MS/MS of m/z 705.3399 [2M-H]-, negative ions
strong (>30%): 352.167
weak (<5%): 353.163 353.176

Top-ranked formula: C20H23N3O3
Precursor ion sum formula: C40H45N6O6-
Major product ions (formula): 352.167 C20H22N3O3-
Total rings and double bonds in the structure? 11
Instrument: Bruker timsTOF Pro 2
Collision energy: 20 eV
Collision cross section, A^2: 262.2
